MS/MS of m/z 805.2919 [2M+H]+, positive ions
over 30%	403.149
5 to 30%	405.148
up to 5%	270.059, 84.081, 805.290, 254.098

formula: C21H23FN2O3S
smiles: c1ccc2c(c1)CCCN2C(=O)c1ccc(F)c(S(=O)(=O)N2CCCCC2)c1
instrument: Bruker timsTOF Pro 2
collision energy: 20/40/60 eV combined
ccs: 274.4
